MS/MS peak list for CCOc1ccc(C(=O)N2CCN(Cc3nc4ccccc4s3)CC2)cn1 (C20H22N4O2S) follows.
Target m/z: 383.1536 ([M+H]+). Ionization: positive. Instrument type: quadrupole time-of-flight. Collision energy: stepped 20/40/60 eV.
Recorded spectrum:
94.0295 15
122.0242 99
148.0220 3
150.0554 100
193.0977 2
248.1397 20
383.1547 46
